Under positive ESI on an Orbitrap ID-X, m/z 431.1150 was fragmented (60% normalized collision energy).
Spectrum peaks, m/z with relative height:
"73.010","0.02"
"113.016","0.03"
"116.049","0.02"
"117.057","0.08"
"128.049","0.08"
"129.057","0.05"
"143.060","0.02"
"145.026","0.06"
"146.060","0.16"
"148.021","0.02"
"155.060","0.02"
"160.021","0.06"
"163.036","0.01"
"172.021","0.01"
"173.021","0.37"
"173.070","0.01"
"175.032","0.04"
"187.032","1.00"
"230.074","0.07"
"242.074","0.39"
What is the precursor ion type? [M+H]+. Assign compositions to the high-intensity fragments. 242.074 C13H12N3S+, 230.074 C12H12N3S+, 173.021 C8H4F3O+, 145.026 C7H4F3+. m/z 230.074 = C12H12N3S+. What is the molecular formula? C21H17F3N4OS. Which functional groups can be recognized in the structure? amide; benzene ring; imidazole; trifluoromethyl. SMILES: CCc1nn2c(CNC(=O)c3ccc(C(F)(F)F)cc3)c(-c3ccccc3)nc2s1. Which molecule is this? N-({2-ETHYL-6-PHENYLIMIDAZO[2,1-B][1,3,4]THIADIAZOL-5-YL}METHYL)-4-(TRIFLUOROMETHYL)BENZAMIDE.
